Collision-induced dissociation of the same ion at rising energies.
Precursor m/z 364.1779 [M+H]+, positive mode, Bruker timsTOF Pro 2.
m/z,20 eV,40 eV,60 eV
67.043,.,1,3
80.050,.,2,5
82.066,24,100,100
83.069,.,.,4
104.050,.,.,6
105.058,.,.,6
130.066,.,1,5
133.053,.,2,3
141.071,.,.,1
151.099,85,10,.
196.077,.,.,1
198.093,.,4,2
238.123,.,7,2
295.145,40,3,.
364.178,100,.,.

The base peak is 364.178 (C20H22N5O2+) when the collision energy is low and 82.066 (C5H8N+) when it is high.
1. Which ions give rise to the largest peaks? 295.145 C18H19N2O2+; 151.099 C7H11N4+; 82.066 C5H8N+
2. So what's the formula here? C20H21N5O2
3. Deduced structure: O=C(CN1CCC(n2cncn2)C1)Nc1ccc(Oc2ccccc2)cc1
